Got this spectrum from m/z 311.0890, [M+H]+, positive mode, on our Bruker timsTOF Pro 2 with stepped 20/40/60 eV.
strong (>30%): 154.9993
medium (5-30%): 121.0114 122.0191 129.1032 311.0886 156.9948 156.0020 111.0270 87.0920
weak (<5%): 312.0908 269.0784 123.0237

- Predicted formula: C14H18N2O2S2
- Groups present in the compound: amide; thioether; piperazine; thiophene
- 2D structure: CC(=O)N1CCN(C(=O)C2SCCc3sccc32)CC1
